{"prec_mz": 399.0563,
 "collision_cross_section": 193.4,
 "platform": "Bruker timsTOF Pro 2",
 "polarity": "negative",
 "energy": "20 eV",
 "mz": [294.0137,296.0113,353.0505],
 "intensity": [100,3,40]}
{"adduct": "[M+HCOO]-", "formula": "C15H19BrN2O3", "rdbe": "7", "smiles": "NC(=O)CC1(O)CCCN(C(=O)Cc2cccc(Br)c2)C1", "name": "2-{1-[2-(3-bromophenyl)acetyl]-3-hydroxypiperidin-3-yl}acetamide"}
